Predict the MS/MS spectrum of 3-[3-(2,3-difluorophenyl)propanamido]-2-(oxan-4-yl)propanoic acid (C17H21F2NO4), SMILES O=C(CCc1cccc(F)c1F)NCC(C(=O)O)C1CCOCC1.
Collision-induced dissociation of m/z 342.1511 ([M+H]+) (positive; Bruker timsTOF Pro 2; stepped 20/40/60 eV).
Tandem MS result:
95.0496	100
139.0756	83
324.1410	67
141.0514	34
156.1021	18
186.0731	9
83.0496	9
95.0860	8
97.0652	8
101.0391	8
93.0702	7
91.0548	7
Ion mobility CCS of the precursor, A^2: 172.8
